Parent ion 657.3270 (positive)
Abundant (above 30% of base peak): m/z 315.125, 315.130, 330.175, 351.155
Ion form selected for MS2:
[2M+H]+
What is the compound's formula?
C19H21FN2O2
Instrument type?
Bruker timsTOF Pro 2
CE:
20/40/60 eV combined
Collision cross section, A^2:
237.9
